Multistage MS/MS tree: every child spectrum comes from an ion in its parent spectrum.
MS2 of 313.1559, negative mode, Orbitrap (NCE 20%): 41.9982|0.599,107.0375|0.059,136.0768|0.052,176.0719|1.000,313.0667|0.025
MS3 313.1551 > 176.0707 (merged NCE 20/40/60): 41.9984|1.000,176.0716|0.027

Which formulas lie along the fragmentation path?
C18H21N2O3- -(C8H11NO)-> C10H10NO2-
Adduct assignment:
[M-H]-
What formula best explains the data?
C18H22N2O3
Top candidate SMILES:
CCOc1ccc(NC(=O)NCC(C)(O)c2ccccc2)cc1
